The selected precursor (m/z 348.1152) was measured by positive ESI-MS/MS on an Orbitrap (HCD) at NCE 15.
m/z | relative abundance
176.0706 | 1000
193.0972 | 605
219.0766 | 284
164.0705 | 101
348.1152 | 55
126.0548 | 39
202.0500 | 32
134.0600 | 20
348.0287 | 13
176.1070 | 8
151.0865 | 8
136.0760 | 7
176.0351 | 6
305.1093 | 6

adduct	[M+H]+
candidate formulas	C17H15F2N3O3 (-0.6 ppm), C12H21N5O3S2 (-1.9 ppm), C13H24Cl2FNO4 (+3.7 ppm), C10H12F3N9O2 (+3.8 ppm), C12H19ClFN7S (-4.6 ppm); 42 CHNOPSFCl formulas within 5 ppm
formula	C17H15F2N3O3
fragments	219.0766 C11H11N2O3+, 193.0972 C10H13N2O2+, 176.0706 C10H10NO2+, 164.0705 C9H10NO2+, 126.0548 C6H8NO2+
smiles	Cc1noc(C)c1-c1ccc(CNC(=O)Nc2c(F)cccc2F)o1
